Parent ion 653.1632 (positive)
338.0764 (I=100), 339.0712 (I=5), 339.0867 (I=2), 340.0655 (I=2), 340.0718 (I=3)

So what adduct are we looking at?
[2M+Na]+
Neutral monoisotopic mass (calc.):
315.0853
Write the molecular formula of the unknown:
C13H15F2N3O2S
Instrument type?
Bruker timsTOF Pro 2
Energy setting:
20 eV
Collision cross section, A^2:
241.6
